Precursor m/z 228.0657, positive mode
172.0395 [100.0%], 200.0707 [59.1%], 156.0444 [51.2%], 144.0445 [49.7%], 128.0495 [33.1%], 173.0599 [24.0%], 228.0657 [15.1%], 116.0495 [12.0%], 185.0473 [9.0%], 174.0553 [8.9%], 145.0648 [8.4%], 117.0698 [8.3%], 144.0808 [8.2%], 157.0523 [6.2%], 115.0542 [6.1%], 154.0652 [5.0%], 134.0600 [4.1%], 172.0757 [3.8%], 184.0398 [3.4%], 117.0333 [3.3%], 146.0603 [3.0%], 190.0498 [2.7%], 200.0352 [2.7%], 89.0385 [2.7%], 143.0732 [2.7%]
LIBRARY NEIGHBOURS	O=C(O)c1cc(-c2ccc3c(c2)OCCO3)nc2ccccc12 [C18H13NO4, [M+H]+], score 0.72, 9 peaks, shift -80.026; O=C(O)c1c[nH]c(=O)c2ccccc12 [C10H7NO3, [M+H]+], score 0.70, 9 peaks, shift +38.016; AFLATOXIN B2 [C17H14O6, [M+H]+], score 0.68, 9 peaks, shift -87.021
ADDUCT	[M+H-H2O]+
FORMULA	C13H11NO4
PRECURSOR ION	C13H10NO3+
FRAGMENTS	200.0707 C12H10NO2+; 172.0395 C10H6NO2+; 156.0444 C10H6NO+; 144.0445 C9H6NO+; 128.0495 C9H6N+
SMILES	O=C(O)c1c[nH]cc1-c1ccc2c(c1)OCCO2
INSTRUMENT	Orbitrap ID-X
COLLISION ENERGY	NCE 45%
